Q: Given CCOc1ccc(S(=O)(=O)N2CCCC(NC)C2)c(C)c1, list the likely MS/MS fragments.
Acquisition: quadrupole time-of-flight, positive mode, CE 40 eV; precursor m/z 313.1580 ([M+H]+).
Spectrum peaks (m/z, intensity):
107.0497 100 C7H7O+
135.0816 51 C9H11O+
199.0432 38 C9H11O3S+
151.0765 18
123.0448 15
79.0548 6 C6H7+
77.0394 6 C6H5+
91.0549 4 C7H7+
Ion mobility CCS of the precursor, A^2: 174.3
